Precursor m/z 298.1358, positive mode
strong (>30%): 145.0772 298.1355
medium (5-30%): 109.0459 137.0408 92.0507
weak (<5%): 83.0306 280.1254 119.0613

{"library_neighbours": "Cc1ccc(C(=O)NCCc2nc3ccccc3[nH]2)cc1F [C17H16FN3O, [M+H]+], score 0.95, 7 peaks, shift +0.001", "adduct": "[M+H]+", "candidate_formulas": "C17H16FN3O (+2.6 ppm), C15H21FNO2P (-2.9 ppm), C12H16F5N3 (+7.0 ppm), C14H20FN3OS (-8.7 ppm); 25 CHNOPSFCl formulas within 10 ppm", "formula": "C17H16FN3O", "fragments": "280.1254 C17H15FN3+, 137.0408 C8H6FO+, 109.0459 C7H6F+", "neutral_losses": "H2O (water) to 280.1254", "smiles": "Cc1ccc(F)cc1C(=O)NCCc1nc2ccccc2[nH]1", "instrument": "Bruker timsTOF Pro 2", "collision_energy": "stepped 20/40/60 eV", "ccs": "171.5"}
